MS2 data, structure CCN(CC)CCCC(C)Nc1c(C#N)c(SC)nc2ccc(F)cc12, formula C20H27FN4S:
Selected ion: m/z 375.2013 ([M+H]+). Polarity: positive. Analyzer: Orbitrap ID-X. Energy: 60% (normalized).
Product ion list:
86.0960 100
69.0694 28
234.0492 26
246.0492 20
142.1586 17
58.0648 13
74.0960 11
219.0263 7
41.0384 7
231.0259 7
98.0959 6
227.0853 3
72.0804 3
204.0568 2
100.1117 2
260.0649 2
